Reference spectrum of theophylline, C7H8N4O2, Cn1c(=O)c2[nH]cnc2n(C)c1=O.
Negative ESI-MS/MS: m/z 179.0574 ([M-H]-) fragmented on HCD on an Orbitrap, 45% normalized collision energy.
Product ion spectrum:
65.998 8
67.030 2
79.017 14
94.040 27
107.012 3
121.028 2
122.035 73
135.007 22 C5HN3O2-
135.031 14 C5H3N4O-
136.038 5 C5H4N4O-
140.046 3
164.033 100 C6H4N4O2-
179.057 24 C7H7N4O2-
